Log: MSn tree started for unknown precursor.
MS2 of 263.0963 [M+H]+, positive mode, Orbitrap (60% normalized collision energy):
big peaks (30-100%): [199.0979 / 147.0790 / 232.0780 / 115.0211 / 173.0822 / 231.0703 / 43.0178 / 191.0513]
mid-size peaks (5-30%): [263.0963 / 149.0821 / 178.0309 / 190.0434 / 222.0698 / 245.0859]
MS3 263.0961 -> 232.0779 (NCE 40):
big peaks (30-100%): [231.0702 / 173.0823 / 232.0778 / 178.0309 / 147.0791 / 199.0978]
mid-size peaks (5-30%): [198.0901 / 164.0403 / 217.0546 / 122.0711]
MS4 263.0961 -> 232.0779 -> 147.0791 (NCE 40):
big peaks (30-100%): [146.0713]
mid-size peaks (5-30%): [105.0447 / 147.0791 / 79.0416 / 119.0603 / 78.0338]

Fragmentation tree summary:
C12H15N4OS+ -(CH3O)-> C11H12N4S+
FORMULA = C12H14N4OS
NAME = Thiochrome
SMILES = CC1=C(CCO)SC2=Nc3nc(C)ncc3CN21
